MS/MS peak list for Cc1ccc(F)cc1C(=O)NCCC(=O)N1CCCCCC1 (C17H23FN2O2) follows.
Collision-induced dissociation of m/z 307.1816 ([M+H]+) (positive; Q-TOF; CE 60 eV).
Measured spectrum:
STRONG [>30%]: 109.0450. MEDIUM [5-30%]: 83.0292, 100.1120, 137.0402. WEAK [<5%]: 89.0383, 98.0966, 154.1230.
